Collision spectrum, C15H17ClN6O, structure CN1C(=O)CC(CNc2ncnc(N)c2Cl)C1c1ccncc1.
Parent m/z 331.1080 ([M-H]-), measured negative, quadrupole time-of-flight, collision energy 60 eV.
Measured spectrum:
107.036=100
143.013=23
118.066=7
80.025=5
116.052=3
106.043=2
